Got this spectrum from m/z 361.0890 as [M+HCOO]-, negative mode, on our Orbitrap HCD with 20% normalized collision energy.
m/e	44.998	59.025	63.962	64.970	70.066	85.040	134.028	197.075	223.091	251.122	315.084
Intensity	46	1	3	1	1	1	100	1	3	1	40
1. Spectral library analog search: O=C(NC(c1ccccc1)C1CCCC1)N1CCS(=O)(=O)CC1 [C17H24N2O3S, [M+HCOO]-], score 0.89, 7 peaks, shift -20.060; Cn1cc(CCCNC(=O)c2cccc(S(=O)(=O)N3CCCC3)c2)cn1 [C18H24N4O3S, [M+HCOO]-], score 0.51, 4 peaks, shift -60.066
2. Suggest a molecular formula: C13H20N2O3S2
3. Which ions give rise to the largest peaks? 315.084 C13H19N2O3S2-, 134.028 C4H8NO2S-, 63.962 O2S-
4. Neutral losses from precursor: CH2O2 (formic acid from the adduct) to 315.084
5. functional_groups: sulfone; urea; thiophene
6. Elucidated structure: Cc1ccc(CC(C)NC(=O)N2CCS(=O)(=O)CC2)s1
